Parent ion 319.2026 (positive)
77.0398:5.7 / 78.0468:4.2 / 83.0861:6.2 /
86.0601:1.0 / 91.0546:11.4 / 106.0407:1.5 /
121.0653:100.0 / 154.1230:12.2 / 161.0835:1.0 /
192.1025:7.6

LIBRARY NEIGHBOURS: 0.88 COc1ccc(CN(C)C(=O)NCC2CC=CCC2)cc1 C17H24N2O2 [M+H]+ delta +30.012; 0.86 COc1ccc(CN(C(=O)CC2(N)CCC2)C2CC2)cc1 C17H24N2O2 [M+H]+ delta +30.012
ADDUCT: [M+H]+
FORMULA: C18H26N2O3
FRAGMENTS: 192.1025 C11H14NO2+; 154.1230 C9H16NO+; 121.0653 C8H9O+; 91.0546 C7H7+; 83.0861 C6H11+; 78.0468 C6H6+; 77.0398 C6H5+
RDBE: 7
SMILES: C1(CC(=O)NCCNC(=O)Cc2ccc(OC)cc2)CCCC1
INSTRUMENT: Bruker timsTOF Pro 2
COLLISION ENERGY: 60 eV
CCS: 186.5
